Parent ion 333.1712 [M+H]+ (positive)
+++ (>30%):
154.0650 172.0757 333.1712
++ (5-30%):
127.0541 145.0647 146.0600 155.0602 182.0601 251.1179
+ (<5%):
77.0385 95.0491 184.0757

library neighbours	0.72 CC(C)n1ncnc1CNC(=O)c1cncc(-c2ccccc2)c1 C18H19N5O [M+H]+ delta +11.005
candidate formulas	C20H20N4O (+0.6 ppm), C9H25FN6O4S (-0.8 ppm), C13H26F2O7 (-2.2 ppm), C9H23ClF2N8O (-3.7 ppm); 23 CHNOPSFCl formulas within 5 ppm
formula	C20H20N4O
smiles	Cc1cnn(C2CCN(C(=O)c3cncc(-c4ccccc4)c3)C2)c1
instrument	Orbitrap ID-X, MSn scans merged into one pseudo-MS2
collision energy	stepped or merged NCE 15/20/30/40/60
